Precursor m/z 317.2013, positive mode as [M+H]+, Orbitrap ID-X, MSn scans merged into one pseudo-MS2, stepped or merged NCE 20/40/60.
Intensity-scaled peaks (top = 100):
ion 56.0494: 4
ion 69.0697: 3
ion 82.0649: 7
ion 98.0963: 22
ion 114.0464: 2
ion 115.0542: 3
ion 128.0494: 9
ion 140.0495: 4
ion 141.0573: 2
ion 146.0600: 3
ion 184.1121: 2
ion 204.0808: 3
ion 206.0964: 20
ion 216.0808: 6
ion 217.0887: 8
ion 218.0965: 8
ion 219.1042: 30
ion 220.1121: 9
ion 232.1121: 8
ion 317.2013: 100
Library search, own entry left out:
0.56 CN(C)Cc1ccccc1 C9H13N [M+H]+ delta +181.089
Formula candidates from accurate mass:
C22H24N2 (+0.2 ppm), C12H22F2N8 (+1.5 ppm), C11H27ClF2N6 (-4.3 ppm); 7 CHNOPSFCl formulas within 5 ppm
Best-fit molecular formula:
C22H24N2
Give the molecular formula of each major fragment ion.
220.1121 C16H14N+, 219.1042 C16H13N+, 206.0964 C15H12N+, 128.0494 C9H6N+, 98.0963 C6H12N+
Which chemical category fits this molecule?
Quinolines and derivatives / Phenylquinolines
Connectivity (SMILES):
c1ccc(-c2cc(CCC3CCNCC3)c3ccccc3n2)cc1
Name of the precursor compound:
Pipequaline
